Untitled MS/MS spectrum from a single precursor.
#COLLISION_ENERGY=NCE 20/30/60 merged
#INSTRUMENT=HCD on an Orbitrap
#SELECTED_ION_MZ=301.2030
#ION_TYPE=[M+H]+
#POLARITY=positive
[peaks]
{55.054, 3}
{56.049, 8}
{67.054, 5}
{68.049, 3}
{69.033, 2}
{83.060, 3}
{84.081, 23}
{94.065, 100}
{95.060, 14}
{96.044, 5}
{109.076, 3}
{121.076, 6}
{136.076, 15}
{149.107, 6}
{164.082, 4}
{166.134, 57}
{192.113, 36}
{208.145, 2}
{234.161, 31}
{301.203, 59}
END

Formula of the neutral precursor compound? C17H24N4O. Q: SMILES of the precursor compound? CC(CC(=O)N1CCC(c2ccnn2C)CC1)n1cccc1.
